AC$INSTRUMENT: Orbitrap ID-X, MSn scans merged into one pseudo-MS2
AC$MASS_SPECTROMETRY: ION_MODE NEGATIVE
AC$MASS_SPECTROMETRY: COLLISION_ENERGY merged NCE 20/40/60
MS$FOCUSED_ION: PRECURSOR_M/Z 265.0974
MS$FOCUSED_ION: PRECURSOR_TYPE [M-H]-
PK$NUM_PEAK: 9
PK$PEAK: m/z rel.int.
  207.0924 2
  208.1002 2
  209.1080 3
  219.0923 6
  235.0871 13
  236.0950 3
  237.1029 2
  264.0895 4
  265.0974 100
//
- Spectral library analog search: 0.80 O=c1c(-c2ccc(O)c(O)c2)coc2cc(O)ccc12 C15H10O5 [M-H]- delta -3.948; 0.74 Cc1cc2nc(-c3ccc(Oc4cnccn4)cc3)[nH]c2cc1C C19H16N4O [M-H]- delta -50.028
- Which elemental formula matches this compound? C16H14N2O2
- Precursor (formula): C16H13N2O2-
- In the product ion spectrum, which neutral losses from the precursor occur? CH2O (formaldehyde) to 235.0871
- Identity: Tyrphostin AG1433
- Give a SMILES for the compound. Cc1cc2ncc(-c3ccc(O)c(O)c3)nc2cc1C
